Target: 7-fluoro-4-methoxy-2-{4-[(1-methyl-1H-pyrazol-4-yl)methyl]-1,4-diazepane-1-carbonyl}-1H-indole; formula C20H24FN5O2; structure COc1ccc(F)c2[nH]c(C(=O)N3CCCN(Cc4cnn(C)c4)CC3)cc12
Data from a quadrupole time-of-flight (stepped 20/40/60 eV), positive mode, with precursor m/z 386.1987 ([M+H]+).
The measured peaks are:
95.0615: 1.00
127.0875: 0.04
260.1205: 0.04
304.1464: 0.05
386.2001: 0.08
CCS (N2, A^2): 196.9
